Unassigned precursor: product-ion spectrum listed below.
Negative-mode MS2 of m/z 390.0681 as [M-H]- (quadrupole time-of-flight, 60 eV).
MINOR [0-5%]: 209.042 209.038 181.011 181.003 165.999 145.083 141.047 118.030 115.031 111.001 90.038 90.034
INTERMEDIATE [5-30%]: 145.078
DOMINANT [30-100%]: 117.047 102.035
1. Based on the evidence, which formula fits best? C18H18ClN3O3S
2. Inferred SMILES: CCN(CC(=O)NCc1ccc(Cl)cc1)S(=O)(=O)c1cccc(C#N)c1
